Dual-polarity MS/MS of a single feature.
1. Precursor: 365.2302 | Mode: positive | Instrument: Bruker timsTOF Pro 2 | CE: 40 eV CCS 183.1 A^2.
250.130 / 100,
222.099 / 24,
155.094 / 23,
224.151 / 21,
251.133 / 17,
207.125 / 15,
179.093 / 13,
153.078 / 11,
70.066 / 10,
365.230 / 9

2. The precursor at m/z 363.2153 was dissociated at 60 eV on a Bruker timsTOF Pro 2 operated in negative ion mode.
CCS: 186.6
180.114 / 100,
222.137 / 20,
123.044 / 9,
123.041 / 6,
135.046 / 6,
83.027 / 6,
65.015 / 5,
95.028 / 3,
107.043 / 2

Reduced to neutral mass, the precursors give 364.2229 from 365.2302 as [M+H]+; 364.2226 from 363.2153 as [M-H]-.
{"formula": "C17H28N6O3", "fragments": "from the [M+H]+ precursor, 250.130 C11H16N5O2+; 224.151 C10H18N5O+; 222.099 C9H12N5O2+; 207.125 C10H15N4O+; 155.094 C6H11N4O+", "smiles": "CN(Cc1cc(=O)[nH]c(N)n1)C1CCN(C(=O)NCC2CCCCO2)C1"}
